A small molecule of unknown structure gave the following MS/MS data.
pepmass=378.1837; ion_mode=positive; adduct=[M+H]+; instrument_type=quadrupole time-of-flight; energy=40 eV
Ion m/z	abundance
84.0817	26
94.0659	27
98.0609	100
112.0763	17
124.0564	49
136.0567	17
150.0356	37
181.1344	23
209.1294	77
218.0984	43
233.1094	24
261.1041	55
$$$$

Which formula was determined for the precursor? C19H25FN3O4+
Dominant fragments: 261.1041 C14H14FN2O2+, 124.0564 C7H7FN+, 98.0609 C5H8NO+
Any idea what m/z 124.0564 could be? C7H7FN+
Formula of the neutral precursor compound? C19H24FN3O4
Structure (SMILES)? O=C(NC(C(=O)O)c1ccccc1F)C1CCCN(C(=O)N2CCCC2)C1
